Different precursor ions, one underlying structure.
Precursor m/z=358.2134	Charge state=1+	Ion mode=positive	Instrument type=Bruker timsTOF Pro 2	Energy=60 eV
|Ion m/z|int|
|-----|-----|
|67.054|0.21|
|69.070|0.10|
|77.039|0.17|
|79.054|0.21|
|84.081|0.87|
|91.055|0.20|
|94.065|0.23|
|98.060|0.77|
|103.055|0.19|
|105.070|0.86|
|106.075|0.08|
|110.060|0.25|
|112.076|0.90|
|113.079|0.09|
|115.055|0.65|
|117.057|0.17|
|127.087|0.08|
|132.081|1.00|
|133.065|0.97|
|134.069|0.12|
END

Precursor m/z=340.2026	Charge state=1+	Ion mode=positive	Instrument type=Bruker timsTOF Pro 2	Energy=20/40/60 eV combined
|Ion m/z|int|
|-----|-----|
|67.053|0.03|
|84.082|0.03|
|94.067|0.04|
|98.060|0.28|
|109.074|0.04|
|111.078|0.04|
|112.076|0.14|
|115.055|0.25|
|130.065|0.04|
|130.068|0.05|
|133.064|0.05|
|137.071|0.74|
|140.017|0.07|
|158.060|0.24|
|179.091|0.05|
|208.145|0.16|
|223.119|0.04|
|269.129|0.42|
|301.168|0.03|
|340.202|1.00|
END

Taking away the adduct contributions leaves 357.2061 from 358.2134 as [M+H]+; 357.2059 from 340.2026 as [M+H-H2O]+.
Formula: C20H27N3O3
Fragments: from the [M+H-H2O]+ precursor, 269.129 C16H17N2O2+, 158.060 C10H8NO+, 137.071 C7H9N2O+, 115.055 C9H7+, 98.060 C5H8NO+
Smiles: O=C(NC1c2ccccc2CC1O)C1CCN(C(=O)N2CCCC2)CC1
